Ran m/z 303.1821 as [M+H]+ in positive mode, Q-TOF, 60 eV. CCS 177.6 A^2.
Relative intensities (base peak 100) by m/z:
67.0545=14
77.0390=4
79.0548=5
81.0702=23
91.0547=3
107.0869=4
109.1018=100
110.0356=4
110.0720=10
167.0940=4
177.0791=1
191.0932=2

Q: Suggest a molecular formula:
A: C16H22N4O2
Q: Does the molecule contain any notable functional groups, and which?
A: amide, lactam, pyrazole
Q: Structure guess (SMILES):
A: CN1CCn2nc(NC(=O)C3(C)CC4CCC3C4)cc2C1=O
